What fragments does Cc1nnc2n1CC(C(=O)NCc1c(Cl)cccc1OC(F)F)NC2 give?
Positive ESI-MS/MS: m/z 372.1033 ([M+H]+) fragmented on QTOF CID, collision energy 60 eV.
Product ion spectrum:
[84.056/80; 96.056/195; 107.030/76; 108.037/54; 110.072/133; 111.067/49; 120.057/43; 125.016/106; 137.083/282; 141.011/211; 143.007/999; 191.008/137]
CCS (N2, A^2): 176.8
